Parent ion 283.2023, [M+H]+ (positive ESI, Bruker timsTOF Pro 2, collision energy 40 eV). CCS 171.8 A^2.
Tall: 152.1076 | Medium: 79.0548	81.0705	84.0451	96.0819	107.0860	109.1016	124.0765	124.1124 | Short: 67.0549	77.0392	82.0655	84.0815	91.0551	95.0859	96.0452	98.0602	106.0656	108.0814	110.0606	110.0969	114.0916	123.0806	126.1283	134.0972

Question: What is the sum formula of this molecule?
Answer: C15H26N2O3
Question: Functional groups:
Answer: carboxylic acid, urea, piperidine
Question: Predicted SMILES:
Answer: CC(C)C(CNC(=O)N1CCC(C2CC2)CC1)C(=O)O
